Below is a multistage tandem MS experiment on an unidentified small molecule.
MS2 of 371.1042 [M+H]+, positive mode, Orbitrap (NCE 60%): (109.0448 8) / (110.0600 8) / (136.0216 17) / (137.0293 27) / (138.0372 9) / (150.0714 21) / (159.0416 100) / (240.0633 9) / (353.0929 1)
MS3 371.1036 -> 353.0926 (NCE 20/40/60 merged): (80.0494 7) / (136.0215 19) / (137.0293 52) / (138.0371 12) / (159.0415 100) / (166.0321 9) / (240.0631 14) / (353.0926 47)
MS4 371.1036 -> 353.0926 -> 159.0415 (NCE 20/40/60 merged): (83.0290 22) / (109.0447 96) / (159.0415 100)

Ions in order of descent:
C17H18F3N2O2S+ -(H2O)-> C17H16F3N2OS+ -(C9H10N2OS)-> C8H6F3+
Q: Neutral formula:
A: C17H17F3N2O2S
Q: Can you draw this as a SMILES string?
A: CN(Cc1ccccc1C(F)(F)F)C(=O)c1cnc(C2CCCO2)s1
